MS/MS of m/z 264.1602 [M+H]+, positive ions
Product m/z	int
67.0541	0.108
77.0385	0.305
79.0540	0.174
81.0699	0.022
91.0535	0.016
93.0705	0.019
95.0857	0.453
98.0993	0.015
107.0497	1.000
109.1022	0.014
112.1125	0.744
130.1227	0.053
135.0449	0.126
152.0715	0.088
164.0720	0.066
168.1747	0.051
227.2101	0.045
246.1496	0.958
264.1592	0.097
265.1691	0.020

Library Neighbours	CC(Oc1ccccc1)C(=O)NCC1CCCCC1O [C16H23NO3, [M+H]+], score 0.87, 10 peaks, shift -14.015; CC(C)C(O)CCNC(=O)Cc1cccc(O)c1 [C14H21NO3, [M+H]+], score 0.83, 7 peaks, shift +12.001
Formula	C15H21NO3
Fragments	246.1496 C15H20NO2+; 112.1125 C7H14N+; 107.0497 C7H7O+; 95.0857 C7H11+; 77.0385 C6H5+
Neutral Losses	H2O (water) to 246.1496
Rdbe	6
Smiles	O=C(Cc1ccccc1O)NCC1CCCCC1O
Instrument	Bruker timsTOF Pro 2
Collision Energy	stepped 20/40/60 eV
Ccs	162.4
